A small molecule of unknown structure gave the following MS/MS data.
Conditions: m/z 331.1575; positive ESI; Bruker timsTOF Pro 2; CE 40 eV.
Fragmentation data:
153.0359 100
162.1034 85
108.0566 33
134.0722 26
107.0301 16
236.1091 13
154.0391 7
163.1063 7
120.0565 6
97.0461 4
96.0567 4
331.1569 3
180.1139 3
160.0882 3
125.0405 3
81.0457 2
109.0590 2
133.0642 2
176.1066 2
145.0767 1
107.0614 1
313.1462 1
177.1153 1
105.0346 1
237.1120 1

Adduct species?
[M+H]+
What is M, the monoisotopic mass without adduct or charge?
330.1492
What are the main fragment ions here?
236.1091 C13H15FNO2+; 153.0359 C8H6FO2+; 107.0301 C7H4F+; 97.0461 C6H6F+
Ion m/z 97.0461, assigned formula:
C6H6F+
Elemental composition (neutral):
C17H19FN4O2
Double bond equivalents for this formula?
10
Notes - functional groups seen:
amide, alcohol, benzene ring, piperidine, aryl fluoride
Proposed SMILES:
O=C(NC1CCCN(c2cccnn2)C1)c1ccc(CO)c(F)c1
Identity:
3-fluoro-4-(hydroxymethyl)-N-[1-(pyridazin-3-yl)piperidin-3-yl]benzamide
